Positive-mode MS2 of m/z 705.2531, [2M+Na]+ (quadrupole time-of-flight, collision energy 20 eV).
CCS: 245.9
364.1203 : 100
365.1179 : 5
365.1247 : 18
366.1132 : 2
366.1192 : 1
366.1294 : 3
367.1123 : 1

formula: C17H19N5OS
precursor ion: C34H38N10NaO2S2+
